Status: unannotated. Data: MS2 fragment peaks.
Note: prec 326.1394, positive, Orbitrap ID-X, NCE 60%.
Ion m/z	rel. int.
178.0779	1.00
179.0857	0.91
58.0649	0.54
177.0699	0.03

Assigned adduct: [M+H]+. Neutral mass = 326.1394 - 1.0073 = 325.1321 Da.
21 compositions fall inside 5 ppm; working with C19H19NO4 (+2.2 ppm; RDBE 11).
Product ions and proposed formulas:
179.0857 C14H11+, loss of C5H9NO4
178.0779 C14H10+, loss of C5H10NO4
58.0649 C3H8N+, loss of C16H12O4
Possible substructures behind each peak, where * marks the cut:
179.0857 *CC1c2ccccc2-c2ccccc21
178.0779 *CC1c2ccccc2-c2ccccc21
58.0649 *C(C)N(*)C
It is Fmoc-N-Me-Ala-OH, C19H19NO4; SMILES string CC(C(=O)O)N(C)C(=O)OCC1c2ccccc2-c2ccccc21.
